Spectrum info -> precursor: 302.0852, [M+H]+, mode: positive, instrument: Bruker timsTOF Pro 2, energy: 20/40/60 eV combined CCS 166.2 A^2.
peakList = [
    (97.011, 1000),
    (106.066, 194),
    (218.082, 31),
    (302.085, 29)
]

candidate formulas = C9H15N7OS2 (-0.1 ppm), C11H18F3NOS2 (-0.9 ppm), C16H15NO3S (+2.2 ppm), C8H19N3O5S2 (+4.4 ppm), C10H17F2NO5S (-5.4 ppm); 44 CHNOPSFCl formulas within 10 ppm
formula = C16H15NO3S
precursor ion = C16H16NO3S+
name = 2-{phenyl[(thiophen-3-yl)methyl]carbamoyl}cyclopropane-1-carboxylic acid
smiles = O=C(O)C1CC1C(=O)N(Cc1ccsc1)c1ccccc1
